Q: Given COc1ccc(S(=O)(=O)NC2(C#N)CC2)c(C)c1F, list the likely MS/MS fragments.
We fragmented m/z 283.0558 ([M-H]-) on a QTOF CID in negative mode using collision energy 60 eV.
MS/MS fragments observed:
large (over 30%):
124.033 [C7H5FO-]; 104.027 [C7H4O-]; 89.040 [C7H5-]; 119.050 [C8H7O-]; 91.056 [C7H7-]
medium (5 to 30%):
93.035; 139.058 [C8H8FO-]; 87.024 [C7H3-]; 117.034 [C8H5O-]
small (up to 5%):
118.042 [C8H6O-]; 109.046 [C7H6F-]; 73.008; 162.035; 77.966 [NO2S-]
Ion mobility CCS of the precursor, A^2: 158.0
